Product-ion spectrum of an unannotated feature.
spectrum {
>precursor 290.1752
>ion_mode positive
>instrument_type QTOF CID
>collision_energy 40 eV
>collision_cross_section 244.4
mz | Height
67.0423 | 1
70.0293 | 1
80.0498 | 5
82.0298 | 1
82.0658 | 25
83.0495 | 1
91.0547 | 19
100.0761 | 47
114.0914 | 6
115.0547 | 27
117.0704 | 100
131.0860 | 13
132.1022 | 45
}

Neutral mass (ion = [M+H]+): 290.1752 - 1.0073 = 289.1679 Da.
Candidate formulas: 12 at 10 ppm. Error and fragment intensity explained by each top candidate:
C17H23NO3 +0.4 ppm, 100%
C11H24N5O2P +4.0 ppm, 52%
C15H20FN5 -8.1 ppm, 65%
C13H19N7O +9.7 ppm, 84%
With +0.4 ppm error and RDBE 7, C17H23NO3 fits the fragments better than the alternatives.
Fragment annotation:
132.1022 C6H14NO2+, loss of C11H10O
131.0860 C10H11+, loss of C7H13NO3
117.0704 C9H9+, loss of C8H15NO3
115.0547 C9H7+, loss of C8H17NO3
114.0914 C6H12NO+, loss of C11H12O2
100.0761 C5H10NO+, loss of C12H14O2
91.0547 C7H7+, loss of C10H17NO3; benzyl/tropylium
82.0658 C5H8N+, loss of C12H16O3
80.0498 C5H6N+, loss of C12H18O3
Substructures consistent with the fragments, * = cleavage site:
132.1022 *N1CC(OC)CC1CO
131.0860 *CCC=Cc1ccccc1
117.0704 *CC=Cc1ccccc1
115.0547 *CC=Cc1ccccc1
With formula C17H23NO3, the structure that explains the spectrum is COC1CC(CO)N(C(=O)CCC=Cc2ccccc2)C1.
